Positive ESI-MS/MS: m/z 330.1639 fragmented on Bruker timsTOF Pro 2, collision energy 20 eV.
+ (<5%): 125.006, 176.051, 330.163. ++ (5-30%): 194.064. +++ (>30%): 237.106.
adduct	[M+H]+
formula	C18H23N3OS
fragments	237.106 C12H17N2OS+; 194.064 C10H12NOS+; 125.006 C6H5OS+
groups	amide; tertiary amine; pyridine; piperidine; thiophene
smiles	Cc1ccc(C(=O)NC2CCN(CCc3ccncc3)CC2)s1
